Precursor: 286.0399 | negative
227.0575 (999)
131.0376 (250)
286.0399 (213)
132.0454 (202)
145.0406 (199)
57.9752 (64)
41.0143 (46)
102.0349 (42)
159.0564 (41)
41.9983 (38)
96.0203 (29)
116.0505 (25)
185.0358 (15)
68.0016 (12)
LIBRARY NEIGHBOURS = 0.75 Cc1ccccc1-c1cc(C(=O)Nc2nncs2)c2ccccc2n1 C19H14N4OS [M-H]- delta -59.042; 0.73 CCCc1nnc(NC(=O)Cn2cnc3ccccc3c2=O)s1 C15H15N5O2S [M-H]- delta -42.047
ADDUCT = [M-H]-
FORMULA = C12H9N5O2S
FRAGMENTS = 159.0564 C9H7N2O-; 145.0406 C8H5N2O-; 41.9983 CNO-
DIAGNOSTIC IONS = 41.9983 = cyanate
GROUPS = amide, benzene ring
SMILES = O=C(Cn1ncc2ccccc2c1=O)Nc1nncs1
INSTRUMENT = Orbitrap ID-X, MSn scans merged into one pseudo-MS2
COLLISION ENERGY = merged NCE 20/30/40/60
